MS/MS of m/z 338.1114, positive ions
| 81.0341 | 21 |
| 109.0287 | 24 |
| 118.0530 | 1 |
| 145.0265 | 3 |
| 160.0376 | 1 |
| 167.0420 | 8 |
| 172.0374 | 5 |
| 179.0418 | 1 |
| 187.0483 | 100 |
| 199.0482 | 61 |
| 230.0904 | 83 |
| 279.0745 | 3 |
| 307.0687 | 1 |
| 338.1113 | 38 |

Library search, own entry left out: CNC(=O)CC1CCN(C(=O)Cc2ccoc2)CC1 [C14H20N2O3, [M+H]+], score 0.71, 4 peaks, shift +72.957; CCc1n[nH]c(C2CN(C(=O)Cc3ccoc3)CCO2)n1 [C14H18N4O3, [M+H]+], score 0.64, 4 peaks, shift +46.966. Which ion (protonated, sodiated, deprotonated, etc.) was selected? [M+H]+. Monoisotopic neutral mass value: 337.1038. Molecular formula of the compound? C16H14F3N3O2. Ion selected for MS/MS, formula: C16H15F3N3O2+. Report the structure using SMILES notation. CN(Cc1nc2cc(C(F)(F)F)ccc2[nH]1)C(=O)Cc1ccoc1. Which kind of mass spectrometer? Bruker timsTOF Pro 2. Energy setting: stepped 20/40/60 eV. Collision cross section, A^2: 177.4.
